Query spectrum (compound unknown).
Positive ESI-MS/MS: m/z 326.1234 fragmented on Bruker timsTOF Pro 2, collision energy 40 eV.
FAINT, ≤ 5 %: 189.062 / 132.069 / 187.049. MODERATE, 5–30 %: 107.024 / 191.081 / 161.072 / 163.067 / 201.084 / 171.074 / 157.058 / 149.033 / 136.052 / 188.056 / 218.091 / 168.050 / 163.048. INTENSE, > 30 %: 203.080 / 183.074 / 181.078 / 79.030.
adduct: [M+H]+
formula: C14H14F3N5O
smiles: O=C(c1cnccn1)N1CCCC(c2ncc(C(F)(F)F)[nH]2)C1
